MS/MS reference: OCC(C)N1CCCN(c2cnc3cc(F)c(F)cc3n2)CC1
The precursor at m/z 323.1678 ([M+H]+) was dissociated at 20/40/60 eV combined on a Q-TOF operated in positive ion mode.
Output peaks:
88.076 27
114.092 142
116.107 164
138.016 30
140.031 23
165.026 427
167.042 183
181.055 65
194.053 518
208.068 66
220.068 23
222.084 598
250.115 56
323.168 999
CCS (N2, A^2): 171.4
